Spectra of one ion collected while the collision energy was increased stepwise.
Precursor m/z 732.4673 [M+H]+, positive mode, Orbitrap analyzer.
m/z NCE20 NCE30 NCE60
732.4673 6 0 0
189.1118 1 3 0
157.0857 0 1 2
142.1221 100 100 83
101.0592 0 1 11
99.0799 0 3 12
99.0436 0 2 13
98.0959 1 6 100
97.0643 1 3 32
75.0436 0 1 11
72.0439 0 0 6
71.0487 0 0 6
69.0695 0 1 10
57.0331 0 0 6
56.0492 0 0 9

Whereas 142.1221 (C8H16NO+) is the most intense fragment under gentle conditions, 98.0959 (C6H12N+) prevails under harsh ones.
Main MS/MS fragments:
142.1221 C8H16NO+; 101.0592 C5H9O2+; 99.0799 C6H11O+; 99.0436 C5H7O2+; 98.0959 C6H12N+; 97.0643 C6H9O+; 75.0436 C3H7O2+
From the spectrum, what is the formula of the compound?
C41H65NO10
What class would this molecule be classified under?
Organooxygen compounds
Connectivity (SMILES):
CCC1CCCC(OC2CCC(N(C)C)C(C)O2)C(C)C(=O)C2=CC3C(C=CC4CC(OC5OC(C)C(OC)C(OC)C5OC)CC43)C2CC(=O)O1
Name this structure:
Spinosyn A
